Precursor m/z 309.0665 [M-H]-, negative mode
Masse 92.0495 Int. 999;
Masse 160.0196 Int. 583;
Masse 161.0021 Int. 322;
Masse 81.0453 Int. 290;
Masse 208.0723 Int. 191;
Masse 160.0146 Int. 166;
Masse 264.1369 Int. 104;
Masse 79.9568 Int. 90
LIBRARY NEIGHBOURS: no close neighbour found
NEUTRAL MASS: 310.0736
CANDIDATE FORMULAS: C12H14N4O4S (+0.6 ppm), C9H12F2N4O6 (+4.1 ppm), C10H19N2O5PS (-4.7 ppm), C18H15O3P (-6.8 ppm), C11H17Cl2FN4O (-8.3 ppm); 66 CHNOPSFCl formulas within 10 ppm
FORMULA: C12H14N4O4S
FRAGMENTS: 92.0495 C6H6N-, 81.0453 C4H5N2-, 79.9568 O3S-
GROUPS: carboxylic acid; sulfonamide; pyridine; imidazole
SMILES: Cn1cnc(S(=O)(=O)NCCc2cccc(C(=O)O)n2)c1
INSTRUMENT: Bruker timsTOF Pro 2
COLLISION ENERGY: 40 eV
CCS: 184.0
